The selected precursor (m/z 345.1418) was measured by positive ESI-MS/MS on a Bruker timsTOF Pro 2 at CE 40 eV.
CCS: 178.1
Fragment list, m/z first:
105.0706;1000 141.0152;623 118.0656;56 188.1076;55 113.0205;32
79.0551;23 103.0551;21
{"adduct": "[M+H]+", "neutral_mass": "344.1336", "precursor_ion": "C19H19F2N2O2+", "fragments": "141.0152 C7H3F2O+; 118.0656 C8H8N+; 113.0205 C6H3F2+", "formula": "C19H18F2N2O2", "rdbe": "11", "groups": "amide, lactam, benzene ring, aryl fluoride", "smiles": "c1(F)c(F)cccc1C(=O)NCc1ccccc1CN1CCCC1=O"}
